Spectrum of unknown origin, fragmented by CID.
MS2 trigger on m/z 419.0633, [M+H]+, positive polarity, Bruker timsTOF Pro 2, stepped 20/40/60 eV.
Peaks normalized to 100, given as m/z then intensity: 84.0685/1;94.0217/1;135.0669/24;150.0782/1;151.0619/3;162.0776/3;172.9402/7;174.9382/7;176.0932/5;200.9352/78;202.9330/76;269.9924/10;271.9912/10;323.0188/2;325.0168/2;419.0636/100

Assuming [M+H]+, subtracting the adduct gives 419.0633 - 1.0073 = 418.0560 Da for the neutral.
Allowing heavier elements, C17H16BrFN6O fits at +1.7 ppm (RDBE 12).
Subformula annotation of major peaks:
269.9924 C11H10BrFNO+, loss of C6H7N5
200.9352 C7H3BrFO+, loss of C10H14N6
176.0932 C8H10N5+, loss of C9H7BrFNO
172.9402 C6H3BrF+, loss of C11H14N6O
135.0669 C6H7N4+, loss of C11H10BrFN2O
Confirmed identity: 1-(4-bromo-2-fluorobenzoyl)-4-{3-methyl-[1,2,4]triazolo[4,3-b]pyridazin-6-yl}piperazine, C17H16BrFN6O, Cc1nnc2ccc(N3CCN(C(=O)c4ccc(Br)cc4F)CC3)nn12
